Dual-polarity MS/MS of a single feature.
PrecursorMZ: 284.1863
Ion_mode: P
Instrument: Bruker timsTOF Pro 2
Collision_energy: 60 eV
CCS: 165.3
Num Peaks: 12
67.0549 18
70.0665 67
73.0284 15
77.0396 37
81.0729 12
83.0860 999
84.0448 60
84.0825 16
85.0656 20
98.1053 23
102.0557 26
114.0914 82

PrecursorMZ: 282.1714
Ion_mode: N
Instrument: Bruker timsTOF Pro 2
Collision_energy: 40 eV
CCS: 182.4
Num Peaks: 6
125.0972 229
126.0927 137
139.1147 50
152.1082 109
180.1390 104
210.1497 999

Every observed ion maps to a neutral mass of 283.1790 from 284.1863 as [M+H]+, 283.1787 from 282.1714 as [M-H]-.
formula	C15H25NO4
fragments	from the [M+H]+ precursor, 114.0914 C6H12NO+; 84.0448 C4H6NO+; 83.0860 C6H11+; 77.0396 C6H5+; 70.0665 C4H8N+
smiles	C1CC(N(CCC(=O)O)C(=O)C2CCCCC2)CCO1
